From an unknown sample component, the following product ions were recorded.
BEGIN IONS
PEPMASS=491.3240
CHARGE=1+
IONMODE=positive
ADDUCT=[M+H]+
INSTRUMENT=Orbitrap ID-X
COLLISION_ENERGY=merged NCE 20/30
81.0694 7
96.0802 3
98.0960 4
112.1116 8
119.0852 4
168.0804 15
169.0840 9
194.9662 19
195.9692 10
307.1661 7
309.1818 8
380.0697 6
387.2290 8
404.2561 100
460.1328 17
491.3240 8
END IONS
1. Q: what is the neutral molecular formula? C27H38N8O
2. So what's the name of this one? FLT3-IN-3
3. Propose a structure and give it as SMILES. NC1CCC(Nc2nc(Nc3ccc(CN4CCOCC4)cc3)c3ncn(C4CCCC4)c3n2)CC1
